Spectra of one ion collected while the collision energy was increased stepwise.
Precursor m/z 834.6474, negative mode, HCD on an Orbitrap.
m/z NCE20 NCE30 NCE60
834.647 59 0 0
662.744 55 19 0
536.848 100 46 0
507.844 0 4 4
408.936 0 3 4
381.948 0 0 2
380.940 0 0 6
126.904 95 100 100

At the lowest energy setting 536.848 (C19H7I2O3-) is the base peak; at the highest, 126.904 (I-) is.
1. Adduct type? [M-H]-
2. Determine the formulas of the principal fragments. 662.744 C19H6I3O3-; 536.848 C19H7I2O3-; 126.904 I-
3. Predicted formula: C20H8I4O5
4. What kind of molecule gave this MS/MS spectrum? 1-benzopyrans
5. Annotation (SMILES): Oc1c(I)cc2c(c1I)Oc1c(cc(I)c(O)c1I)C21OC(=O)c2ccccc21
6. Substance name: Erythrosin B
